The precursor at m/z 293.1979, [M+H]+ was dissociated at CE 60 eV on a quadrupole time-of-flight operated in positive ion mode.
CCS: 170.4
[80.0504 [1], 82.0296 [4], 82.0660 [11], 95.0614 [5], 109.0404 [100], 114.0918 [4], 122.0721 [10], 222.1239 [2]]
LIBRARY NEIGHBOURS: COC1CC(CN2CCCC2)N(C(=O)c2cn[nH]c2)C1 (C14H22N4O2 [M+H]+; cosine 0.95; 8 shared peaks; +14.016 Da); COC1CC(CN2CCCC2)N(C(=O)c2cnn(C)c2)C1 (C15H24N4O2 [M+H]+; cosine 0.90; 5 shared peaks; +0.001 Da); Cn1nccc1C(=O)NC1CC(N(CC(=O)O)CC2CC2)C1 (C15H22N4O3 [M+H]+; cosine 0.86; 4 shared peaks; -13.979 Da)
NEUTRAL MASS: 292.1899
FORMULA: C15H24N4O2
FRAGMENTS: 122.0721 C6H8N3+, 114.0918 C6H12NO+, 109.0404 C5H5N2O+, 82.0660 C5H8N+, 82.0296 C4H4NO+
SMILES: COC1CC(CN2CCCC2)N(C(=O)c2cn[nH]c2C)C1
